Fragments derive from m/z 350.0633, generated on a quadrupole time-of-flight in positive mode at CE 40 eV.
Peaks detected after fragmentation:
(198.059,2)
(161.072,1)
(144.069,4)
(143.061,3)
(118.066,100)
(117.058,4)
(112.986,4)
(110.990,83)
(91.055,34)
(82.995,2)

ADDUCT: [M+H]+
FORMULA: C15H15N3O3S2
SMILES: c1csc(-c2nc(CNc3ccccc3CS(C)(=O)=O)no2)c1
NAME: 2-(methanesulfonylmethyl)-N-{[5-(thiophen-2-yl)-1,2,4-oxadiazol-3-yl]methyl}aniline
